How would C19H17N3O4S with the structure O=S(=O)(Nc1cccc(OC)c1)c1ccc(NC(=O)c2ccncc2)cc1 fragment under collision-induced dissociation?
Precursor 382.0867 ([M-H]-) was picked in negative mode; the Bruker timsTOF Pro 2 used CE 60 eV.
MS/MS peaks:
INTENSE, >30%:
196.0647
MODERATE, 5-30%:
118.0300 [C7H4NO-] 78.0348 [C5H4N-] 117.0224 [C7H3NO-] 134.0251
FAINT, <5%:
90.0350 [C6H4N-] 212.0593
CCS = 186.9
